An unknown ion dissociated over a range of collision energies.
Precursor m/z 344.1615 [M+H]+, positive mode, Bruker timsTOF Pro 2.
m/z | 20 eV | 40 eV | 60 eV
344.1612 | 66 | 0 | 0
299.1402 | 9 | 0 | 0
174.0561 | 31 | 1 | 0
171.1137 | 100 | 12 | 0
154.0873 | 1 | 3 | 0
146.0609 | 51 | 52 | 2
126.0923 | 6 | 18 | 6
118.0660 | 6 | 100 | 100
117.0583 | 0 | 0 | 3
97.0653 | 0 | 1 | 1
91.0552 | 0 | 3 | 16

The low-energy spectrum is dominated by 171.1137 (C8H15N2O2+), the high-energy spectrum by 118.0660 (C8H8N+).
{"fragments": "174.0561 C10H8NO2+; 171.1137 C8H15N2O2+; 146.0609 C9H8NO+; 126.0923 C7H12NO+; 118.0660 C8H8N+; 91.0552 C7H7+", "formula": "C18H21N3O4", "smiles": "NC(=O)C12CCOCC1CN(C(=O)CN1C(=O)Cc3ccccc31)C2"}
